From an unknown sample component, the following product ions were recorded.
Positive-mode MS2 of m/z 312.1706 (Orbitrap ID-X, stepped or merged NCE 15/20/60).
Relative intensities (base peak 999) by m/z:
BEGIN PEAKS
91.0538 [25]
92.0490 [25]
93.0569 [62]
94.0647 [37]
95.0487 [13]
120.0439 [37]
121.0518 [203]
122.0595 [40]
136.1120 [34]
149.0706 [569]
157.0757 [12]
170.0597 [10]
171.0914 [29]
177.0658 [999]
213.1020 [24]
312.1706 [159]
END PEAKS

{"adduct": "[M+H]+", "precursor_ion": "C18H22N3O2+", "formula": "C18H21N3O2", "rdbe": "10", "smiles": "O=C(Cn1nc(C2CC2)ccc1=O)NCCCc1ccccc1"}
